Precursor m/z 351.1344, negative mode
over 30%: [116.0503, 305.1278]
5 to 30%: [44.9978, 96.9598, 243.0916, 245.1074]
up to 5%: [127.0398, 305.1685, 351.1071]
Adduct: [M+HCOO]-. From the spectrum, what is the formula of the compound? C19H18N2O2. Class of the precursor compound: Organoheterocyclic compounds > Indoles and derivatives > Indoles. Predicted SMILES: OCC(O)C(c1c[nH]c2ccccc12)c1c[nH]c2ccccc12. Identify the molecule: Fusarindole B. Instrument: Orbitrap ID-X. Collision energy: stepped or merged NCE 20/30/60.
